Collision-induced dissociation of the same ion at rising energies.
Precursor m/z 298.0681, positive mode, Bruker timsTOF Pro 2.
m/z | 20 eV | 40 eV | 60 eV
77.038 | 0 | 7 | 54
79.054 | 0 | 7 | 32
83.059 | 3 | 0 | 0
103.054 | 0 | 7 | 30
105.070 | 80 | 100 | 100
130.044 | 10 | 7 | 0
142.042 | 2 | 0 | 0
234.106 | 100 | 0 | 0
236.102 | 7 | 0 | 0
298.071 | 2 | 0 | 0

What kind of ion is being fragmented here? [M+H]+. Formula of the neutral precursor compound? C12H15N3O2S2. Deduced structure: CCc1nnc(NS(=O)(=O)Cc2ccccc2C)s1.
